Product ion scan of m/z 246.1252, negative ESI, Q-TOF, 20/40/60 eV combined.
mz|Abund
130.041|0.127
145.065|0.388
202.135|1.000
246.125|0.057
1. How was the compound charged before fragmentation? [M-H]-
2. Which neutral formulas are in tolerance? C13H17N3O2 (+1.6 ppm), C10H18FN3O3 (-3.0 ppm), C8H18ClN7 (+5.1 ppm), C8H17F4N3O (+6.9 ppm); 6 CHNOPSFCl formulas within 10 ppm
3. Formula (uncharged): C13H17N3O2
4. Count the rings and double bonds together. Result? 7
5. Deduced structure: Cc1cc(C(=O)O)c2c(C)nn(C(C)(C)C)c2n1
6. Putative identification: 1-tert-butyl-3,6-dimethyl-1H-pyrazolo[3,4-b]pyridine-4-carboxylic acid
